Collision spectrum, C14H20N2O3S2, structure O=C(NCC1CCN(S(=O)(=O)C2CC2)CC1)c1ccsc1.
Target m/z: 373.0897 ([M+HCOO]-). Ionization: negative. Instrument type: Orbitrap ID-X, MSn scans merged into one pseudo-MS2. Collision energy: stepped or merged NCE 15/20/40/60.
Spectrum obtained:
  m/z (Th)     RA (%)
    41.998       11.5
    44.998      100.0
    82.996       16.8
   105.001        6.1
   120.012       11.6
   126.002       12.9
   133.052        8.4
   200.075       10.0
   305.044        3.7
   327.084       26.6
   373.089        5.5
